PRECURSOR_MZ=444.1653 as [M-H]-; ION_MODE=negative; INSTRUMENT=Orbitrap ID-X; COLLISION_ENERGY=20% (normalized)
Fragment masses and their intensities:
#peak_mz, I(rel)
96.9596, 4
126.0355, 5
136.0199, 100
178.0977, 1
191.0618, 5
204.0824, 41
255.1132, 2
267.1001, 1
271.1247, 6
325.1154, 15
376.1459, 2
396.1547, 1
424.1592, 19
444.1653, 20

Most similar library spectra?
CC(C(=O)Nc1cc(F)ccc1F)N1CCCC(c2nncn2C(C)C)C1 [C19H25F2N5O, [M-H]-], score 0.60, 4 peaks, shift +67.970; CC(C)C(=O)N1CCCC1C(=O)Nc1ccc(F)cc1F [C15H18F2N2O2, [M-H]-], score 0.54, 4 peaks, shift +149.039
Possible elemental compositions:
C22H22F3N5O2 (0.0 ppm), C18H27F4NO7 (+0.5 ppm), C20H27N7OS2 (+1.6 ppm), C18H30F3NO6S (-4.5 ppm); 87 CHNOPSFCl formulas within 5 ppm
Which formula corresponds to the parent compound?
C22H22F3N5O2
Tentative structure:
Fc1ccc(Cn2nnc(C(=O)N(CC)CC(=O)Nc3c(F)cccc3F)c2CC)cc1
